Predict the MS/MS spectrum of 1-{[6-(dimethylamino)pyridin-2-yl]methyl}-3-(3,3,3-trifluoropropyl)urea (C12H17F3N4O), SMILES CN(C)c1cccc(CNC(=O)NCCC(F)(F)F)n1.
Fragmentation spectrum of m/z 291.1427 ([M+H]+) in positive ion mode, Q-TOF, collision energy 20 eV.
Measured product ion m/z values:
strong (>30%): 152.1186 178.0979 291.1430
medium (5-30%): 135.0921
